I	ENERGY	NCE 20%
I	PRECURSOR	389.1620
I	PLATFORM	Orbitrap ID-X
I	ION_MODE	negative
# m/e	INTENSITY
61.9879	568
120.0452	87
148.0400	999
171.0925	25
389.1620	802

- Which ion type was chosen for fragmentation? [M-H]-
- Which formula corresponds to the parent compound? C22H22N4O3
- What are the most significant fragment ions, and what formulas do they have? 148.0400 C8H6NO2-; 120.0452 C7H6NO-
- Any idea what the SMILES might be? Cc1nn(CCNC(=O)Cn2c(=O)oc3ccccc32)c(C)c1-c1ccccc1
